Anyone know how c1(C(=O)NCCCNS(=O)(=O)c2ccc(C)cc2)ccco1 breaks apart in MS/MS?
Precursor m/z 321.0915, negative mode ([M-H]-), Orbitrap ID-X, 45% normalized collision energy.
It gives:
MZ	RA	assignment
41.9980	46	CNO-
63.9619	5	O2S-
67.0183	7	C4H3O-
106.0655	9	C7H8N-
110.0241	4	C5H4NO2-
155.0164	23	C7H7O2S-
170.0272	100	C7H8NO2S-
196.0428	22	C9H10NO2S-
253.0642	5	C11H13N2O3S-
321.0901	4	C15H17N2O4S-
